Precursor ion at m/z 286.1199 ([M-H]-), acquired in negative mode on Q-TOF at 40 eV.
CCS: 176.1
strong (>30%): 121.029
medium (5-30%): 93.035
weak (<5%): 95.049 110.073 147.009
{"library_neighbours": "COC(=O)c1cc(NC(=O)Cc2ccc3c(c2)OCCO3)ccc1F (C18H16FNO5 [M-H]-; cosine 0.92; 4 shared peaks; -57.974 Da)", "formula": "C15H17N3O3", "rdbe": "9", "smiles": "Cc1cc(NC(=O)Cc2ccc3c(c2)OCCO3)n(C)n1"}
